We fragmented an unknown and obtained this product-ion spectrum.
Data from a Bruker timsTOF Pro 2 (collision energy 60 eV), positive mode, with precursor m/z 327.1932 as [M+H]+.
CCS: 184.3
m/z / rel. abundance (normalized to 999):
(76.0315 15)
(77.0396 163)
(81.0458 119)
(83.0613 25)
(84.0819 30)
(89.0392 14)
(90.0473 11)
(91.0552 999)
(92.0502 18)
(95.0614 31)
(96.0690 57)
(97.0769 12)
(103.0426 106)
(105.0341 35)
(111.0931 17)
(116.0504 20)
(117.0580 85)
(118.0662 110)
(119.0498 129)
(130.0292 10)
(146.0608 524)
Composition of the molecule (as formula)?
C17H22N6O
Substructures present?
methoxy; tertiary amine; nitrile; benzene ring; pyrrolidine
Enter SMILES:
COc1ccc(CN2CC(N(C)C)C(n3ccnn3)C2)cc1C#N
